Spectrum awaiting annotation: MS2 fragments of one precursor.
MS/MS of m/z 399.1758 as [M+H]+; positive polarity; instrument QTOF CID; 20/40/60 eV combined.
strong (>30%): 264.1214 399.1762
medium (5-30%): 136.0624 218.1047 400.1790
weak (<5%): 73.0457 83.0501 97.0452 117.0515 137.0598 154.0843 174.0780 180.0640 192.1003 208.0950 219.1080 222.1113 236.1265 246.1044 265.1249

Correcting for [M+H]+, the parent compound comes out at 399.1758 - 1.0073 = 398.1685 Da.
Mass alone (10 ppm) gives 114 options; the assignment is C17H21F3N6O2, error +1.8 ppm, RDBE 9.
The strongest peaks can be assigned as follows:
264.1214 C12H17F3NO2+, loss of C5H5N5
236.1265 C11H17F3NO+, loss of C6H5N5O
154.0843 C6H11F3N+, loss of C11H11N5O2
83.0501 C5H7O+, loss of C12H15F3N6O
Structure: CC1(CC(F)(F)F)CN(C(=O)C2CCC(Cn3cnc4c(N)ncnc43)O2)C1 (C17H21F3N6O2).
Stereochemistry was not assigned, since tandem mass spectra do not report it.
